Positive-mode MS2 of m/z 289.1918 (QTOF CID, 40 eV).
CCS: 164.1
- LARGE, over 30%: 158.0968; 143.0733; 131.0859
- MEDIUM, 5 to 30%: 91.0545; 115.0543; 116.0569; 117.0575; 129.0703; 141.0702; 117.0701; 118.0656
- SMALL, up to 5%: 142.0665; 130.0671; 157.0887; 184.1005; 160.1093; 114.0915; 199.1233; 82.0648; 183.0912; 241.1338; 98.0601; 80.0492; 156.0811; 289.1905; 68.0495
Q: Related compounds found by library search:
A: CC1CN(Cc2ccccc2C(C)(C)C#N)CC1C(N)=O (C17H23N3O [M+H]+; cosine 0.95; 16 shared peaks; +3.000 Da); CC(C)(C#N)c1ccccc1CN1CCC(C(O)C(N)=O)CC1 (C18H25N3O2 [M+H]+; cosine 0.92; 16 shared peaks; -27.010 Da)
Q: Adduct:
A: [M+H]+
Q: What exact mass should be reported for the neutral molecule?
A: 288.1838
Q: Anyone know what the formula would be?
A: C17H24N2O2
Q: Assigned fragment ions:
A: 158.0968 C11H12N+, 143.0733 C10H9N+, 131.0859 C10H11+
Q: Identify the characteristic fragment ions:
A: 91.0545 = benzyl/tropylium
Q: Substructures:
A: alcohol; methoxy; tertiary amine; nitrile; benzene ring; pyrrolidine
Q: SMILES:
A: C(C)(C)(C#N)c1ccccc1CN1CC(OC)CC1CO
